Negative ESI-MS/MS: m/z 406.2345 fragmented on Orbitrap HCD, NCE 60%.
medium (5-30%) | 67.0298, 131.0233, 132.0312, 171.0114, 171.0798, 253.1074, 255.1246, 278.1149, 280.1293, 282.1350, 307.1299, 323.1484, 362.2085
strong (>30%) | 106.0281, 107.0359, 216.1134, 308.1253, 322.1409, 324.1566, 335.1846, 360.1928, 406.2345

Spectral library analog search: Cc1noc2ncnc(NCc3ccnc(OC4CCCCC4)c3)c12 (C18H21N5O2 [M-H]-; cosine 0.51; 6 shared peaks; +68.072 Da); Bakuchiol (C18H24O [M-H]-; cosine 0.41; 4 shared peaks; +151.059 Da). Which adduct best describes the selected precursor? [M-H]-. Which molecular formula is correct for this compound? C22H29N7O. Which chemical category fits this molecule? Organoheterocyclic compounds > Oxazinanes > Morpholines. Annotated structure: Cc1cc(N2CCOCC2)ccc1Nc1nc(NC2CCCCC2)c2[nH]cnc2n1.
